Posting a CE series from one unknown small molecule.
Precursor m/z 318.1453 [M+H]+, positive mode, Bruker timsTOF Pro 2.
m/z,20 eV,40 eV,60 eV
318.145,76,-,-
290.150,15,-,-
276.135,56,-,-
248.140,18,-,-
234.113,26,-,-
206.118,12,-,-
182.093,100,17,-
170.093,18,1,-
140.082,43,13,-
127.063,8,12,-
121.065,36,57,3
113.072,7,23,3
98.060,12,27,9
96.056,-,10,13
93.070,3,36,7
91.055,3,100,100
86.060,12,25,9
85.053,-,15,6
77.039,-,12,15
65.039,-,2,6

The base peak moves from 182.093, C8H12N3O2+, at the lowest energy to 91.055, C7H7+, at the highest.
Identify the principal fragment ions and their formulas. 290.150 C15H20N3O3+, 276.135 C14H18N3O3+, 248.140 C13H18N3O2+, 234.113 C13H16NO3+, 206.118 C12H16NO2+, 182.093 C8H12N3O2+, 170.093 C7H12N3O2+, 140.082 C6H10N3O+. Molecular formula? C16H19N3O4. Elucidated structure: C(=O)(COc1ccc(C)cc1)N1CCOC(c2noc(C)n2)C1. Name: 1-[2-(5-methyl-1,2,4-oxadiazol-3-yl)morpholin-4-yl]-2-(4-methylphenoxy)ethan-1-one.
